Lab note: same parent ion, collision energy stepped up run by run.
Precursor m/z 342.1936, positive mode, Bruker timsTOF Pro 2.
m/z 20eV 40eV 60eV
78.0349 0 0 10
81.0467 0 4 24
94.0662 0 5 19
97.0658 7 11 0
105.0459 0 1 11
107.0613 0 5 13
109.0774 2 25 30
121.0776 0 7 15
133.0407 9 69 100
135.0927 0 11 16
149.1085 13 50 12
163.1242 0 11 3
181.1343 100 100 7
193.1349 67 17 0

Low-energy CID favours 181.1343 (C10H17N2O+), whereas high-energy CID favours 133.0407 (C7H5N2O+).
{"adduct": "[M+H]+", "fragments": "193.1349 C11H17N2O+, 181.1343 C10H17N2O+, 163.1242 C10H15N2+, 149.1085 C9H13N2+, 135.0927 C8H11N2+, 133.0407 C7H5N2O+, 121.0776 C7H9N2+, 109.0774 C6H9N2+", "formula": "C18H23N5O2", "smiles": "CCn1cc(C2OCCCC2CNC(=O)c2ccc(C#N)n2C)cn1", "name": "5-cyano-N-{[(2R,3S)-2-(1-ethyl-1H-pyrazol-4-yl)oxan-3-yl]methyl}-1-methyl-1H-pyrrole-2-carboxamide"}
